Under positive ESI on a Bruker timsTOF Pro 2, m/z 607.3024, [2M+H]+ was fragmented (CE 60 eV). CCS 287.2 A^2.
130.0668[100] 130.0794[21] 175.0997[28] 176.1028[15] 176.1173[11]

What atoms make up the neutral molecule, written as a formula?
C18H17N5
Assign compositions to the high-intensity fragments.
175.0997 C9H11N4+; 130.0668 C9H8N+
What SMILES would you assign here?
Cn1cnnc1-c1cccc(NCc2cccc3cc[nH]c23)c1
